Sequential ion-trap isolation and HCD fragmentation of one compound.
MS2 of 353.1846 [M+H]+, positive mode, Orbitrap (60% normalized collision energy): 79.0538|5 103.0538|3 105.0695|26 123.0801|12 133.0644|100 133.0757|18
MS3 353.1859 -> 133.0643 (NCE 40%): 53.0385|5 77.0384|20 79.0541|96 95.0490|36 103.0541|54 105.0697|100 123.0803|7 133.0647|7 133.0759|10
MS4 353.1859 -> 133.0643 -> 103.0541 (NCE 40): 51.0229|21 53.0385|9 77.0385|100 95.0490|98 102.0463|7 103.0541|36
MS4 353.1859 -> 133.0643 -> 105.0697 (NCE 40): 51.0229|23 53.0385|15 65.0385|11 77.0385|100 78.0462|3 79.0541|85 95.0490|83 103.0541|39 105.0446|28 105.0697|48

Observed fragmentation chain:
C21H25N2O3+ -(C12H16N2O2)-> C9H9O+ -(CH2O)-> C8H7+
C21H25N2O3+ -(C12H16N2O2)-> C9H9O+ -(CO)-> C8H9+
{"formula": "C21H24N2O3", "smiles": "COc1ccc(N2CC(CNC(=O)c3ccc(C)c(C)c3)CC2=O)cc1"}
